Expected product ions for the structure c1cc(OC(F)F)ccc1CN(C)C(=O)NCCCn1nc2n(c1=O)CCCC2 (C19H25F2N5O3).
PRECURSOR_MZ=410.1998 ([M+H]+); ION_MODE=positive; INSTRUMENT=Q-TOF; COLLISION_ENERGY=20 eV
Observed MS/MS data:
```text
223.1198 [100];
188.0888 [59];
410.2016 [18];
157.0467 [15];
180.1140 [3];
353.1786 [2]
```
CCS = 196.9
